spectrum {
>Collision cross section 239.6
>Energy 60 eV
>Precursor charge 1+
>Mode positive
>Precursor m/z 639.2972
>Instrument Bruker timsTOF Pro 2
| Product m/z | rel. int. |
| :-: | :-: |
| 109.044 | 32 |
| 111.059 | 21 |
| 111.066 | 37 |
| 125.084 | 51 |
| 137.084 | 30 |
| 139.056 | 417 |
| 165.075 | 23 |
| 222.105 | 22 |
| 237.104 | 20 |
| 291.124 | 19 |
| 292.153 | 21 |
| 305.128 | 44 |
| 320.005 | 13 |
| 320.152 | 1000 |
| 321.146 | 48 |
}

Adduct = [2M+H]+
Formula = C15H18FN5O2
Fragments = 320.152 C15H19FN5O2+, 139.056 C8H8FO+, 111.066 C4H7N4+, 109.044 C7H6F+
Smiles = COc1ccc(F)cc1CNC(=O)C1Cn2c(C)nnc2CN1
